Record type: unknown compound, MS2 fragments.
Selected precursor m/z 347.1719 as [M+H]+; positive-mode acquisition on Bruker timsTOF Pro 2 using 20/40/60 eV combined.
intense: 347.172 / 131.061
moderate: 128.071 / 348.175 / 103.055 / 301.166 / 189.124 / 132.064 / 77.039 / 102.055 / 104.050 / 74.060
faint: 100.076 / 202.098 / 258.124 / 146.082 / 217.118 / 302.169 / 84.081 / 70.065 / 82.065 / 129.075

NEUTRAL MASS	346.1641
PRECURSOR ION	C17H23N4O4+
FRAGMENTS	301.166 C16H21N4O2+; 131.061 C8H7N2+; 128.071 C6H10NO2+
NEUTRAL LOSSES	CH2O2 (formic acid (or H2O + CO)) to 301.166
FORMULA	C17H22N4O4
SMILES	CN(CC(=O)O)CC1CN(C(=O)Cn2ncc3ccccc32)CCO1
